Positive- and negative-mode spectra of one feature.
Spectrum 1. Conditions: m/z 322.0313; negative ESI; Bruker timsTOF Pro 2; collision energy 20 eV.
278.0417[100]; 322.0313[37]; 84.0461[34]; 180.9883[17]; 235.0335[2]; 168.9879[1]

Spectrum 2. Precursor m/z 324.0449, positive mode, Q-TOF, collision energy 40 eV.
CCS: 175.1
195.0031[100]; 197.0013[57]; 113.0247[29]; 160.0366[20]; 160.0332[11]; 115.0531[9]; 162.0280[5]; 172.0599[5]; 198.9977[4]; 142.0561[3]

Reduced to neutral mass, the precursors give 323.0386 from 322.0313 as [M-H]-; 323.0376 from 324.0449 as [M+H]+.
formula	C15H14ClNO3S
fragments	from the [M-H]- precursor, 278.0417 C14H13ClNOS-, 180.9883 C9H6ClS-, 84.0461 C4H6NO-
smiles	Cc1c(CNC(=O)C2(C(=O)O)CC2)sc2ccc(Cl)cc12
